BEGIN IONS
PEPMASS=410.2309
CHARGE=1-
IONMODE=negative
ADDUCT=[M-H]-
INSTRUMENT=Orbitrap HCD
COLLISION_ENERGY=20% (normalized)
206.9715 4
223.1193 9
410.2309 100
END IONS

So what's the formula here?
C21H29N7O2
Functional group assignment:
amide, tertiary amine, benzene ring, piperazine, pyrimidine
Which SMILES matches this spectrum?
CC(C)NC(=O)CN1CCN(c2ncc(C(=O)NCc3ccccc3)c(N)n2)CC1
Putative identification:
4-AMINO-N-BENZYL-2-(4-{[(PROPAN-2-YL)CARBAMOYL]METHYL}PIPERAZIN-1-YL)PYRIMIDINE-5-CARBOXAMIDE
